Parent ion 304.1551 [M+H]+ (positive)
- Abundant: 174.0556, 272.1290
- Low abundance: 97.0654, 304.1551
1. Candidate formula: C17H21NO4
2. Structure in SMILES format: COCc1c(C(=O)NC2(C)CCOCC2)oc2ccccc12
3. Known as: 3-(methoxymethyl)-N-(4-methyloxan-4-yl)-1-benzofuran-2-carboxamide
4. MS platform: Bruker timsTOF Pro 2
5. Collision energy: 20 eV
6. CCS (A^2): 173.6
